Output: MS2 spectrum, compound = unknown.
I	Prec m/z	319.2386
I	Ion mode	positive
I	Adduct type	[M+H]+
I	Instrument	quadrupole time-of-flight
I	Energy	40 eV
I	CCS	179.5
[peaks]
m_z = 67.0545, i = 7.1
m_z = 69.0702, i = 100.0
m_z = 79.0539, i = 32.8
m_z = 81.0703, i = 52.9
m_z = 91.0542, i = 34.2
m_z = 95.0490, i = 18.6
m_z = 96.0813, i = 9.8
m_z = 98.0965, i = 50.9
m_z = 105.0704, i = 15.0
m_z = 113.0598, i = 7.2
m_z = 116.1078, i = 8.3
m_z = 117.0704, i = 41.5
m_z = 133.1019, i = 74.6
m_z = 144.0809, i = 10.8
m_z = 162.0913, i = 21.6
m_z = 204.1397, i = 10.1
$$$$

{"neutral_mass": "318.2307", "diagnostic_ions": "91.0542 = benzyl/tropylium", "formula": "C19H30N2O2", "rdbe": "6", "smiles": "CC(C)c1ccc(CCCNC(=O)N2CC(C(C)(C)O)C2)cc1", "name": "3-(2-hydroxypropan-2-yl)-N-{3-[4-(propan-2-yl)phenyl]propyl}azetidine-1-carboxamide"}
